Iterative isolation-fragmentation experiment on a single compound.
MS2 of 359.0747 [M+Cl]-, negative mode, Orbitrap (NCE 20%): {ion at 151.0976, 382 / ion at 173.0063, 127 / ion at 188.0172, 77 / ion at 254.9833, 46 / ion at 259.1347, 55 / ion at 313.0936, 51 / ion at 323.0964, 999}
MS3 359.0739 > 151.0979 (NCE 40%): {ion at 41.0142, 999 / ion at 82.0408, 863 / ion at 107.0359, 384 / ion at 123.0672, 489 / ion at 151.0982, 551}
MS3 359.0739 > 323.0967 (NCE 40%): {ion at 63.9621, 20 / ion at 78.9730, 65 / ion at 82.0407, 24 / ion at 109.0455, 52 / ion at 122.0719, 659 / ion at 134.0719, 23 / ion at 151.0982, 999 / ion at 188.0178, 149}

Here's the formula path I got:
C14H17ClFN4O2S- -(C7H6ClFO2S)-> C7H11N4-
C14H17ClFN4O2S- -(ClH)-> C14H16FN4O2S-
Formula	C14H17FN4O2S
Smiles	Cc1nc(C2CCCN2S(=O)(=O)Cc2cccc(F)c2)n[nH]1
Name	3-{1-[(3-FLUOROPHENYL)METHANESULFONYL]PYRROLIDIN-2-YL}-5-METHYL-4H-1,2,4-TRIAZOLE
